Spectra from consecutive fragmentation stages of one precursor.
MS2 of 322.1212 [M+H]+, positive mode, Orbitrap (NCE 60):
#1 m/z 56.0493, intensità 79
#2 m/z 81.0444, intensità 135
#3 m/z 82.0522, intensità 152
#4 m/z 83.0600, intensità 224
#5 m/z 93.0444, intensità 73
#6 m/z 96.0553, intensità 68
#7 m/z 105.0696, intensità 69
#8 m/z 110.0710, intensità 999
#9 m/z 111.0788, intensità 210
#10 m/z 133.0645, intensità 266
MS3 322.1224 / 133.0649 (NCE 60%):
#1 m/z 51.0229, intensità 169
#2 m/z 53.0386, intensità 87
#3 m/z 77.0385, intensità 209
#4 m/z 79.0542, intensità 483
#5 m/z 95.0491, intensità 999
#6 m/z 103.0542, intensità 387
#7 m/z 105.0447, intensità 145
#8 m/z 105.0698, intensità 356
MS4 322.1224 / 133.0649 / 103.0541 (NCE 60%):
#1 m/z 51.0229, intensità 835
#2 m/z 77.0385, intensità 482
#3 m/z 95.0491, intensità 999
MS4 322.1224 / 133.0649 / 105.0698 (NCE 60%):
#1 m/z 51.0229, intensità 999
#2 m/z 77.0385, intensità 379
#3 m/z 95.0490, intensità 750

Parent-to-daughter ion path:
C15H20N3O3S+, minus C6H11N3O2S gives C9H9O+, minus CH2O gives C8H7+
C15H20N3O3S+, minus C6H11N3O2S gives C9H9O+, minus CO gives C8H9+
1. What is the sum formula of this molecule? C15H19N3O3S
2. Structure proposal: CN(c1ccn(C)n1)S(=O)(=O)c1ccc2c(c1)CC(C)(C)O2
